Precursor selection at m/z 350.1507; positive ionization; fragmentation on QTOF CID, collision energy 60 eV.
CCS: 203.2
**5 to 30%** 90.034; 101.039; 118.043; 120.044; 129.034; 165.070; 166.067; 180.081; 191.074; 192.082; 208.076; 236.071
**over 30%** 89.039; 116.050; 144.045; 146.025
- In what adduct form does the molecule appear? [M+H]+
- Calculate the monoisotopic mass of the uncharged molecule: 349.1426
- Can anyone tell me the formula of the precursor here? C20H20N3O3+
- Write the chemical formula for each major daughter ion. 146.025 C8H4NO2+, 144.045 C9H6NO+, 116.050 C8H6N+, 90.034 C6H4N+, 89.039 C7H5+
- Any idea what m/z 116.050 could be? C8H6N+
- Proposed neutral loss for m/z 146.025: C12H16N2O
- Which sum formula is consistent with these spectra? C20H19N3O3
- Hydrogen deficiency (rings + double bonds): 13
- Which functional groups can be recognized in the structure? amide; benzene ring
- 2D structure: CCCNC(=O)c1ccccc1NC(=O)c1ccc(-c2cnco2)cc1
- Known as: 4-(1,3-oxazol-5-yl)-N-[2-(propylcarbamoyl)phenyl]benzamide
